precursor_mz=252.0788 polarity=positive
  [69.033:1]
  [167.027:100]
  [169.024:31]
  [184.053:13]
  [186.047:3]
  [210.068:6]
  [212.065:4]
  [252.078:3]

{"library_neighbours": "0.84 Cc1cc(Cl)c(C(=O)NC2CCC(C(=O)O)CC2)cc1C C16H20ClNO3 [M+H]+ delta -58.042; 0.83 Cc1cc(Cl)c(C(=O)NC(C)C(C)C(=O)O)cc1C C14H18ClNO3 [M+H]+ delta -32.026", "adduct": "[M+H-CH3OH]+", "candidate_formulas": "C14H18ClNO3 (+0.8 ppm), C7H18ClN7OS (-1.7 ppm), C15H13N3O3 (+7.2 ppm), C7H12F3N7O2 (-9.6 ppm); 27 CHNOPSFCl formulas within 10 ppm", "formula": "C14H18ClNO3", "precursor_ion": "C13H15ClNO2+", "fragments": "210.068 C11H13ClNO+; 184.053 C9H11ClNO+; 167.027 C9H8ClO+", "smiles": "COC(=O)CC(C)NC(=O)c1cc(C)c(C)cc1Cl", "instrument": "Bruker timsTOF Pro 2", "collision_energy": "20 eV", "ccs": "153.2"}
